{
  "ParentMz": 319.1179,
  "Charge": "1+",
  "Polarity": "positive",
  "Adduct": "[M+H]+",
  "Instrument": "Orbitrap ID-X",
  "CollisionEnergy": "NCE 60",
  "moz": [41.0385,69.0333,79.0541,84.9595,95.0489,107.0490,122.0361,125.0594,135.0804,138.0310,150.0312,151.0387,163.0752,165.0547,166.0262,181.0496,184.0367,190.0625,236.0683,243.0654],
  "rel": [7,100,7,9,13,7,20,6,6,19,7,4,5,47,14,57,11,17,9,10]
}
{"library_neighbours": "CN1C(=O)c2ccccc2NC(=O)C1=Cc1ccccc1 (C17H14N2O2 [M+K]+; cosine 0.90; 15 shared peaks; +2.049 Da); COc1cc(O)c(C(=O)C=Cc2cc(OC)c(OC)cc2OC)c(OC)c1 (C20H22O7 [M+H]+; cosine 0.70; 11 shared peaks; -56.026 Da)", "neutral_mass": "318.1103", "formula": "C17H18O6", "fragments": "181.0496 C9H9O4+; 165.0547 C9H9O3+; 138.0310 C7H6O3+; 122.0361 C7H6O2+; 69.0333 C4H5O+", "class": "Benzofurans", "np_class": "Polyketides; Aromatic polyketides; Griseofulvins", "groups": "ketone; methoxy; benzene ring", "smiles": "O(C)c1cc(OC)c2c(c1)OC1(C2=O)C(OC)=CC(=O)CC1C", "name": "Dechlorogriseofulvin", "reported_from": "Penicillium griseofulvum, Penicillium spinulosum, Penicillium sclerotigenum and 4 more"}
